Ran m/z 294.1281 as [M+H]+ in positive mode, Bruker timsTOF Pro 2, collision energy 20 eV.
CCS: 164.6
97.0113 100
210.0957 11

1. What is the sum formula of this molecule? C14H19N3O2S
2. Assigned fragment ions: 210.0957 C11H16NOS+; 97.0113 C5H5S+
3. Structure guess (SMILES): Cc1noc(C(NCc2cccs2)C2CCOCC2)n1
